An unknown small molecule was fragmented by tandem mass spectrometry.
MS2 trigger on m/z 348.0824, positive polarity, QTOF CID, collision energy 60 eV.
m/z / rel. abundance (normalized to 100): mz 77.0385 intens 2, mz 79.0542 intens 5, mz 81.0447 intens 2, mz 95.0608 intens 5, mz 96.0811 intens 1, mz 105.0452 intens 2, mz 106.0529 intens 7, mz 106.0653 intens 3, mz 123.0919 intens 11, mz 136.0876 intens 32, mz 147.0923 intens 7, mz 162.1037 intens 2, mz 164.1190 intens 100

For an [M+H]+ ion, the uncharged species has mass 348.0824 - 1.0073 = 347.0751 Da.
The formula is C15H18BrN5 (+1.6 ppm, RDBE 9).
Assigned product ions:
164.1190 C9H14N3+, loss of C6H5BrN2
147.0923 C9H11N2+, loss of C6H8BrN3
136.0876 C7H10N3+, loss of C8H9BrN2
106.0529 C6H6N2+, loss of C9H13BrN3
95.0608 C5H7N2+, loss of C10H12BrN3
Answer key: N-[(2-amino-5-bromopyridin-3-yl)methyl]-2-methyl-5,6,7,8-tetrahydroquinazolin-4-amine (C15H18BrN5); SMILES Cc1nc2c(c(NCc3cc(Br)cnc3N)n1)CCCC2
